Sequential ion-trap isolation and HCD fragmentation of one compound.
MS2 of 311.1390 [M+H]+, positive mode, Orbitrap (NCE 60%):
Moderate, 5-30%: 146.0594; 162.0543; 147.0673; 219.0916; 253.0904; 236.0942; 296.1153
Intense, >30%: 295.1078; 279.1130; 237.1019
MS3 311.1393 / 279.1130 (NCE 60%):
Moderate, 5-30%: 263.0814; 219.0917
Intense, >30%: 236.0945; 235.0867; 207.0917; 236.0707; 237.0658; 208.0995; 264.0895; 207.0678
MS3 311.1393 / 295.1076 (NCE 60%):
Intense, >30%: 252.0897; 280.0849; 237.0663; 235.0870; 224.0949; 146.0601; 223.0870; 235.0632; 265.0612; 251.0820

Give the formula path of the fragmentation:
C18H19N2O3+, minus CH4O gives C17H15N2O2+
C18H19N2O3+, minus CH4 gives C17H15N2O3+
Neutral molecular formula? C18H18N2O3
Any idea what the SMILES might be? COc1ccc(-c2n[nH]c(C)c2-c2ccccc2OC)c(O)c1
